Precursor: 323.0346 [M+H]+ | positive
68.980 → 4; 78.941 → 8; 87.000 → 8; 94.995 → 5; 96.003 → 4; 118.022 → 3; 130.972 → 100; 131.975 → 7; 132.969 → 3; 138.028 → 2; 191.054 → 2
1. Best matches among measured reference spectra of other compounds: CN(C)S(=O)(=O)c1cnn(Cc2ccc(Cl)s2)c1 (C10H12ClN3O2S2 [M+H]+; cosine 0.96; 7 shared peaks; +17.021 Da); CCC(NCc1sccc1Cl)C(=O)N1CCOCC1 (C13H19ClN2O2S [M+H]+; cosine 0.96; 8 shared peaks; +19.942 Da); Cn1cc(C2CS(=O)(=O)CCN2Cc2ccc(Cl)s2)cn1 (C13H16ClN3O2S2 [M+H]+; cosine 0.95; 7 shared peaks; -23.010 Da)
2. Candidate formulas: C8H5F3N6O5 (-0.1 ppm), C14H3F5N4 (-1.4 ppm), C11H10ClF3N4S (+2.0 ppm), C12H16FO3PS2 (+3.3 ppm), C15H15O2PS2 (+6.9 ppm); 105 CHNOPSFCl formulas within 10 ppm
3. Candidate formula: C11H10ClF3N4S
4. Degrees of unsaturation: 7
5. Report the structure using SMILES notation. n1nc2n(c1C(F)(F)F)CCN(Cc1cc(Cl)cs1)C2
6. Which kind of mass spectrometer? Bruker timsTOF Pro 2
7. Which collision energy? 60 eV
8. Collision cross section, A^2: 167.5
